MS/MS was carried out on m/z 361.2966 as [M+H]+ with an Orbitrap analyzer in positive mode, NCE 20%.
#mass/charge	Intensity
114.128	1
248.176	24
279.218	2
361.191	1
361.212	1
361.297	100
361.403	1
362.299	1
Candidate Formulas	C21H36N4O (+1.1 ppm), C21H44S2 (+2.4 ppm), C19H41N2O2P (-3.4 ppm), C20H41ClN2O (-3.9 ppm), C20H40O5 (+4.9 ppm); 6 CHNOPSFCl formulas within 5 ppm
Formula	C21H36N4O
Fragments	248.176 C14H22N3O+
Rdbe	6
Smiles	N(CCN(C)C1CCCCC1)C(=O)CCc1ccnc(N(CC)CC)c1
